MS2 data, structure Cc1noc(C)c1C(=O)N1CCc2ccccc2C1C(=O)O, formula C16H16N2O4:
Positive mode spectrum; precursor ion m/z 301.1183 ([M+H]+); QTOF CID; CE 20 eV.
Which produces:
	82.0287, 12
	124.0398, 100
	132.0815, 66
	255.1134, 30
